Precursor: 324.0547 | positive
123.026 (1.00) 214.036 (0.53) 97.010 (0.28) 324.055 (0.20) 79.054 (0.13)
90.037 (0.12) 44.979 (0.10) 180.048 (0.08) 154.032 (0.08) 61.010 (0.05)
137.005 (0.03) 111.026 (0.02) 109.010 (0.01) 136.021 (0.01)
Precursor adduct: [M+H]+. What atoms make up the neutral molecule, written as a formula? C15H17NOS3. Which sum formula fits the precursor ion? C15H18NOS3+. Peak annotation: 214.036 C9H12NOS2+, 180.048 C9H10NOS+, 154.032 C7H8NOS+, 123.026 C7H7S+, 97.010 C5H5S+, 90.037 C3H8NS+, 61.010 C2H5S+, 44.979 CHS+. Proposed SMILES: O=C(Cc1cccs1)N1CCSC(c2cccs2)CC1. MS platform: Orbitrap ID-X. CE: NCE 15/20/60 merged.
